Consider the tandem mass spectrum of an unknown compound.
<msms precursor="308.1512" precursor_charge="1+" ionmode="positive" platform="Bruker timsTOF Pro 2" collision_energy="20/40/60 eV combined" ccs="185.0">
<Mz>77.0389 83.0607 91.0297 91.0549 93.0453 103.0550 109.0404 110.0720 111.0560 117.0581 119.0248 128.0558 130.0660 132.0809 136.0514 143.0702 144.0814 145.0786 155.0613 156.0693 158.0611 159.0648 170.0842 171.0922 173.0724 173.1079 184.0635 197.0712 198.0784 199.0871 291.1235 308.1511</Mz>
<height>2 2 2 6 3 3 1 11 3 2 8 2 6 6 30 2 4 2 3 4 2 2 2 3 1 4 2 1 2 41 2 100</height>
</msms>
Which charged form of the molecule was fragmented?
[M+H]+
Calculated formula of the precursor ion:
C17H18N5O+
Give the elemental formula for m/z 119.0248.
C6H3N2O+
Write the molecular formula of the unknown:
C17H17N5O
Total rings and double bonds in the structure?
12
Assigned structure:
Cc1ccccc1-n1ncc(C(=O)Nc2ccc(N)nc2)c1C
